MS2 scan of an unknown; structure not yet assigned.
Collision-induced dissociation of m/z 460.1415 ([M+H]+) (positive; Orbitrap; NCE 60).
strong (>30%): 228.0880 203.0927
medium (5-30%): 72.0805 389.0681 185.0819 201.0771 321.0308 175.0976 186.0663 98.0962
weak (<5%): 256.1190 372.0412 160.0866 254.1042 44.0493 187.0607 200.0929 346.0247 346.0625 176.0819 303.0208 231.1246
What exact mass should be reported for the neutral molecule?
459.1341
Elemental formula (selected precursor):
C21H24Cl2N7O+
Main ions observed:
389.0681 C17H15Cl2N6O+, 372.0412 C17H12Cl2N5O+, 256.1190 C13H14N5O+, 228.0880 C11H10N5O+, 186.0663 C10H8N3O+, 175.0976 C9H11N4+, 98.0962 C6H12N+, 72.0805 C4H10N+
State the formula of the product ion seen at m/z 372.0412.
C17H12Cl2N5O+
What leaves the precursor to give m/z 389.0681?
C4H9N
Assigned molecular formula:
C21H23Cl2N7O
Rings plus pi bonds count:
13
Structural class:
Piperazines
Which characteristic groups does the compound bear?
tertiary amine; aniline nitrogen; benzene ring; piperazine; pyrimidine; aryl chloride
Deduced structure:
CCN1CCN(c2ncc(-c3cc(=O)nc(Nc4cc(Cl)cc(Cl)c4)[nH]3)c(C)n2)CC1
